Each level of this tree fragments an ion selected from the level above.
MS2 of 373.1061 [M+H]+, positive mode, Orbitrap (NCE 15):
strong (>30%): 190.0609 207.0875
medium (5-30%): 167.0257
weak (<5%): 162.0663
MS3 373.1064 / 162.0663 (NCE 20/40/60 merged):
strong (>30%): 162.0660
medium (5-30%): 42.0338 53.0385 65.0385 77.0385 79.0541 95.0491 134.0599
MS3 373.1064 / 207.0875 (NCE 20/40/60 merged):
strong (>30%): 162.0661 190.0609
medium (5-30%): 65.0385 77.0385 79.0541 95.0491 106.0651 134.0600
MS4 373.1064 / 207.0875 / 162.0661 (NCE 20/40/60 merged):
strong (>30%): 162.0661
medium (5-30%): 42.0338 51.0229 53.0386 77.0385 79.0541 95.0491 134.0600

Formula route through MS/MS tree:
C18H18ClN4O3+, minus C10H10ClNO2 gives C8H8N3O+
C18H18ClN4O3+, minus C9H7ClO gives C9H11N4O2+, minus CH3NO gives C8H8N3O+
Which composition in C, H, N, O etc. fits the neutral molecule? C18H17ClN4O3. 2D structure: c1(=O)c(CC(=O)NC2CCOc3c(Cl)cccc32)c(C)nc2cc[nH]n12.
